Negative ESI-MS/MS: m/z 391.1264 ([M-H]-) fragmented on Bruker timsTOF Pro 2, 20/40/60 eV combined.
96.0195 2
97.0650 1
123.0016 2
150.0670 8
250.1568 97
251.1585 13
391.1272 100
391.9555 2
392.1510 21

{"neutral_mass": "392.1341", "candidate_formulas": "C18H24N4O2S2 (-1.0 ppm), C13H25ClN8S2 (+1.2 ppm), C13H25ClF3N4O2P (-4.8 ppm), C20H22ClFN2O3 (+8.6 ppm); 148 CHNOPSFCl formulas within 10 ppm", "formula": "C18H24N4O2S2", "smiles": "O=C(Nc1nnc(-c2ccsc2)s1)N1CCC(OCC2CCCC2)CC1"}
